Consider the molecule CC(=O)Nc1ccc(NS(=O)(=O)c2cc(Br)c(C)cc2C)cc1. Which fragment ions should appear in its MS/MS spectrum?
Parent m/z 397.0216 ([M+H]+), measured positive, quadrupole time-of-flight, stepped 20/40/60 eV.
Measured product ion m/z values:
107.061: 1000 [C6H7N2+]
149.072: 311 [C8H9N2O+]
397.022: 85 [C16H18BrN2O3S+]
80.050: 83
150.079: 29 [C8H10N2O+]
